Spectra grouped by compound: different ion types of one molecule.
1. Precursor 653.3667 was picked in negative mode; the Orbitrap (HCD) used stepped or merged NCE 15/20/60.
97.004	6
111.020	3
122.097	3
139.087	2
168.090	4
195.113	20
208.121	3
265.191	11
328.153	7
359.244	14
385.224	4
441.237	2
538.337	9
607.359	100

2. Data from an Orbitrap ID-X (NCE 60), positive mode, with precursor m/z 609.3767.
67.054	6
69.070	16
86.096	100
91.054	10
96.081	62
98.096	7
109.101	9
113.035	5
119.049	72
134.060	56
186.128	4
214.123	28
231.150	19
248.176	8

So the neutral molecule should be 608.3685 from 653.3667 as [M+HCOO]-; 608.3694 from 609.3767 as [M+H]+.
Molecular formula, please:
C33H48N6O5
Product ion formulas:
from the [M+HCOO]- precursor, 607.359 C33H47N6O5-, 538.337 C30H44N5O4-, 385.224 C21H29N4O3-, 265.191 C15H25N2O2-, 195.113 C10H15N2O2-
Give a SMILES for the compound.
CCC(C)C(NC(=O)C(CC1CCCCC1)NC(=O)c1ccno1)C(=O)NCc1cccc(C(=O)N2CCC(CN)CC2)c1
